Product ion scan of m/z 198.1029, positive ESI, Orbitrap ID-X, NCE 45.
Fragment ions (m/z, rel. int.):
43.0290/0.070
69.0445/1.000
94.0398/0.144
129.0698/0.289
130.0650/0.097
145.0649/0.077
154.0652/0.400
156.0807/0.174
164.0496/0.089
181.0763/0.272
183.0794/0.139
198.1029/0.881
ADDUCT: [M+H]+
FORMULA: C12H11N3
SMILES: Nc1nccc(C=Cc2ccccc2)n1
